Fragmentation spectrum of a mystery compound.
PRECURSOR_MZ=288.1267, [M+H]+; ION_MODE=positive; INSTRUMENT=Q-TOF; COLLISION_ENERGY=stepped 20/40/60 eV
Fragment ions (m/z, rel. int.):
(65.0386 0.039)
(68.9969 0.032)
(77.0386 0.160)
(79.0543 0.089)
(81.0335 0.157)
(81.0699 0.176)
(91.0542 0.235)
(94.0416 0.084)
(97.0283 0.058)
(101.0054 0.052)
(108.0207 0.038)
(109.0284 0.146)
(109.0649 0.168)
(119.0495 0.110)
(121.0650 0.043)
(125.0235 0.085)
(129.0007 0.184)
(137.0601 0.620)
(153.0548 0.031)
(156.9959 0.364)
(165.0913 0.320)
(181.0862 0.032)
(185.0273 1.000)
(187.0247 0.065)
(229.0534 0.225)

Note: [M+H]+ assumed; M = 288.1267 - 1.0073 = 287.1194 Da.
10 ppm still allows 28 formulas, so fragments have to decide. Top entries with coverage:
C13H21NO4S +1.0 ppm, 99%
C12H19FN3O2P -1.6 ppm, 94%
C13H19ClFN3O -2.2 ppm, 83%
Fragment-based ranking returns C13H21NO4S; error = +1.0 ppm, RDBE = 4.
Annotated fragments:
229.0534 C10H13O4S+, loss of C3H9N
185.0273 C8H9O3S+, loss of C5H13NO
165.0913 C10H13O2+, loss of C3H9NO2S
137.0601 C8H9O2+, loss of C5H13NO2S
109.0649 C7H9O+, loss of C6H13NO3S
91.0542 C7H7+, loss of C6H15NO4S
77.0386 C6H5+, loss of C7H17NO4S; phenyl
Bond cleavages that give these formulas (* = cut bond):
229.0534 *S(=O)(=O)c1cc(OCC)ccc1OCC
165.0913 *c1cc(OCC)ccc1OCC
Structure: CCOc1ccc(OCC)c(S(=O)(=O)NC(C)C)c1 (C13H21NO4S).
